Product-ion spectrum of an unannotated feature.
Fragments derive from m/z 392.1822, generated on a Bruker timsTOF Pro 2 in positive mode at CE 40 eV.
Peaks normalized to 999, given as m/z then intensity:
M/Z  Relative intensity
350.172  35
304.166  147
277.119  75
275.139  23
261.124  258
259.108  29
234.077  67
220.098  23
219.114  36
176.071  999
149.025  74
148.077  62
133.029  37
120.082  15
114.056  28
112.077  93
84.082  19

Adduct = [M+H]+
Formula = C19H25N3O6
Smiles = CC(=O)N(CC(=O)O)CC1CN(C(=O)c2cccc(C(=O)N(C)C)c2)CCO1
